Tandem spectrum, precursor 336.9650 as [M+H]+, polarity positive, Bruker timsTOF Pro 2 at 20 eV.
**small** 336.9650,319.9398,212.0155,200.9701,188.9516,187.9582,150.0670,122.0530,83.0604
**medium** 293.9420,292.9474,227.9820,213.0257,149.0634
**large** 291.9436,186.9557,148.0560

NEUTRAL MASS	335.9580
NEUTRAL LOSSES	CH3NO (formamide (or NH3 + CO)) to 291.9436
FORMULA	C10H10BrFN2O3S
RDBE	6
SMILES	NC(=O)C1(NS(=O)(=O)c2cc(F)ccc2Br)CC1
